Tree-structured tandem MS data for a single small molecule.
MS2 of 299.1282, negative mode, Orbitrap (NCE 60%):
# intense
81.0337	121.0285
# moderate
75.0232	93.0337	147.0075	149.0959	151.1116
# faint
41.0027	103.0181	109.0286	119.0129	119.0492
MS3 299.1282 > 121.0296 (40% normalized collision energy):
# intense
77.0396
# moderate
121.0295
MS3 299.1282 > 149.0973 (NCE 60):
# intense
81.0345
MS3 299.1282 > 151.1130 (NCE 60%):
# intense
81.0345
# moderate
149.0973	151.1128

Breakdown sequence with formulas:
C18H19O4- -(C11H14O2)-> C7H5O2-
C18H19O4- -(C8H6O3)-> C10H13O-
C18H19O4- -(C8H4O3)-> C10H15O-
Q: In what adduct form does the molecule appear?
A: [M-H]-
Q: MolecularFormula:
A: C18H20O4
Q: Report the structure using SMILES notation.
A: c1cccc(C(=O)O)c1C(=O)OC1CC2CC1C1CCCC21
